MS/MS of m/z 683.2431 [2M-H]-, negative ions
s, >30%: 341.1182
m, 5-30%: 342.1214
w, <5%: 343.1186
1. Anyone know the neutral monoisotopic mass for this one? 342.1249
2. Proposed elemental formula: C15H22N2O5S
3. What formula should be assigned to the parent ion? C30H43N4O10S2-
4. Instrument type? Bruker timsTOF Pro 2
5. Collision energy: 40 eV
6. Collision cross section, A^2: 250.4
